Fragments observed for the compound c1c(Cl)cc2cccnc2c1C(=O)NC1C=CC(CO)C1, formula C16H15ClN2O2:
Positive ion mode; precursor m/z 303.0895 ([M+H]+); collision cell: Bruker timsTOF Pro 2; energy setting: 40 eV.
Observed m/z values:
strong (>30%): 190.006
medium (5-30%): 77.039 79.055 162.011
